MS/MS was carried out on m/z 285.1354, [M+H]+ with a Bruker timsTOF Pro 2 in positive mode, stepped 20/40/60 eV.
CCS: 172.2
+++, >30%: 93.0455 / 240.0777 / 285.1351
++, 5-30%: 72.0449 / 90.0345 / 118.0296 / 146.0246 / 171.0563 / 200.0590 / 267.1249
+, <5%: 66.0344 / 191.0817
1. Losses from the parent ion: H2O (water) to 267.1249; C2H7N (dimethylamine or ethylamine) to 240.0777
2. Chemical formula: C15H16N4O2
3. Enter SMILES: Cc1nccc(C(=O)Nc2cccc(C(=O)N(C)C)c2)n1
